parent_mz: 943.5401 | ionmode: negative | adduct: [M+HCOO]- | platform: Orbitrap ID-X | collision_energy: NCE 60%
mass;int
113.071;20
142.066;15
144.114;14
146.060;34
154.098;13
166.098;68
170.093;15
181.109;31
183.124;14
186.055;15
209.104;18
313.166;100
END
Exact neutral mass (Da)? 898.5429. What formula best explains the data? C48H70N10O7. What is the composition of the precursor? C49H71N10O9-. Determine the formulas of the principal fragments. 170.093 C7H12N3O2-, 144.114 C6H14N3O-. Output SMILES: CCC(C)C(NC(=O)C(N)CC(C)C)C(=O)N1CCCC1C(=O)N1CCCC1C(=O)NC(Cc1ccccc1)C(=O)NC(Cc1c[nH]c2ccccc12)C(=O)NC(CCCCN)C(N)=O.
